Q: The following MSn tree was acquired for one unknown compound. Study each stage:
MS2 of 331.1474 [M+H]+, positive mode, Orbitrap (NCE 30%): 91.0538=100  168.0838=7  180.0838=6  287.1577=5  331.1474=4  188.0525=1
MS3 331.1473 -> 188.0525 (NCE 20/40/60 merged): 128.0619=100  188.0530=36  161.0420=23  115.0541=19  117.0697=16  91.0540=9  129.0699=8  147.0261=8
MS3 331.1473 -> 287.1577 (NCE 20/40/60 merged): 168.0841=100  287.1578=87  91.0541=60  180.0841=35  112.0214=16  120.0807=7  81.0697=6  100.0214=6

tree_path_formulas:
C18H23N2O2S+ -(CO2)-> C17H23N2S+
State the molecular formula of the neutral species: C18H22N2O2S. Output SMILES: O=C(NCc1nc(C2CCCCC2)cs1)OCc1ccccc1. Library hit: benzyl ((4-cyclohexylthiazol-2-yl)methyl)carbamate.
